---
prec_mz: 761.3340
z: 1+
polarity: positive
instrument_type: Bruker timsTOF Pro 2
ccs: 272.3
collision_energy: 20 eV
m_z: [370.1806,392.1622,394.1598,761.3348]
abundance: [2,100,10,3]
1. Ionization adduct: [2M+Na]+
2. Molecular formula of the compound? C17H27N3O4S
3. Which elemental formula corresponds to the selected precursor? C34H54N6NaO8S2+
